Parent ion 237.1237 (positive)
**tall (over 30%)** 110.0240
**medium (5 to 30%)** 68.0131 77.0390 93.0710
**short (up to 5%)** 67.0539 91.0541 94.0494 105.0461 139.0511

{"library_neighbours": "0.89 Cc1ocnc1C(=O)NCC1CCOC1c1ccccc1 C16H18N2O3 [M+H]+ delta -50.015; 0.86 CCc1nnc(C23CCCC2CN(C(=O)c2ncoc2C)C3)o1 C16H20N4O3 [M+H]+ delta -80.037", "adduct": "[M+H-H2O]+", "neutral_mass": "254.1267", "formula": "C12H18N2O4", "precursor_ion": "C12H17N2O3+", "smiles": "Cc1ocnc1C(=O)NCC(CC(C)C)C(=O)O", "instrument": "Bruker timsTOF Pro 2", "collision_energy": "40 eV", "ccs": "157.6"}
